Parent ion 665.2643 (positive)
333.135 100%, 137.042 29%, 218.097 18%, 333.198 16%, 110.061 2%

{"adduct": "[2M+H]+", "formula": "C16H17FN4O3", "name": "(3R,4S)-3-(3-fluoro-4-methylbenzamido)-4-(1H-1,2,3-triazol-1-yl)cyclopentane-1-carboxylic acid", "smiles": "c1cc(C(=O)NC2CC(C(=O)O)CC2n2ccnn2)cc(F)c1C", "instrument": "Bruker timsTOF Pro 2", "collision_energy": "40 eV", "ccs": "240.1"}
